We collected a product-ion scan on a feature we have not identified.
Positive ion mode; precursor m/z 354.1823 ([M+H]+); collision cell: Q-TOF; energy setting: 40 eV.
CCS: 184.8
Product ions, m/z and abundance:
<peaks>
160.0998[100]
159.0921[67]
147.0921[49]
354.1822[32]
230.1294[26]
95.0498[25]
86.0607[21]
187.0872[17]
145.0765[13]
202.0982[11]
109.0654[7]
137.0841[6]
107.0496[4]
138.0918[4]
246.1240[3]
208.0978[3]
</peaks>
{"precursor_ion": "C20H24N3O3+", "formula": "C20H23N3O3", "smiles": "CCc1nc2ccccc2n1CC(=O)N1CCOCC1c1ccc(C)o1"}
